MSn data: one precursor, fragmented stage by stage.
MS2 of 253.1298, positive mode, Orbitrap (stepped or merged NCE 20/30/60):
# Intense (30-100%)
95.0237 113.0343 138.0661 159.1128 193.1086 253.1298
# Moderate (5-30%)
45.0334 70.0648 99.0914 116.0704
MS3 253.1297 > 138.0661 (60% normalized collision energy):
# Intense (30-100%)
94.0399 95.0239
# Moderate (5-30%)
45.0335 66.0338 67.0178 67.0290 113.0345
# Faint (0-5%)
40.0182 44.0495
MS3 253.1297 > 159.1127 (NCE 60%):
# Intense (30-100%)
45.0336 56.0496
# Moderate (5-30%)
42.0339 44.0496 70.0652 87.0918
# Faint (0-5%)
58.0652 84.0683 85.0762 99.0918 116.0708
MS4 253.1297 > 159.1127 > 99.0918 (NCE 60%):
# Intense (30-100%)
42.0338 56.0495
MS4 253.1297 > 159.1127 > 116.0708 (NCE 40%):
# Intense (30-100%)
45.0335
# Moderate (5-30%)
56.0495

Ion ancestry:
C11H17N4O3+ -(C5H9NO2)-> C6H8N3O+
C11H17N4O3+ -(C4H2N2O)-> C7H15N2O2+ -(C2H4O2)-> C5H11N2+
C11H17N4O3+ -(C4H2N2O)-> C7H15N2O2+ -(C2H5N)-> C5H10NO2+
Which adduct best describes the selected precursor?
[M+H]+
Molecular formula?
C11H16N4O3
Structure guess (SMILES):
COCC(=O)N1CCN(C(=O)c2ccn[nH]2)CC1
